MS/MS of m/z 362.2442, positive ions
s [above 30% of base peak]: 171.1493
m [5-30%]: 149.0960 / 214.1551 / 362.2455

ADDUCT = [M+H]+
FORMULA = C20H31N3O3
SMILES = C1CN(C(=O)NC(C)c2cc(C)ccc2OC)CCN1C1CCOCC1
INSTRUMENT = Orbitrap ID-X
COLLISION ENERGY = NCE 15
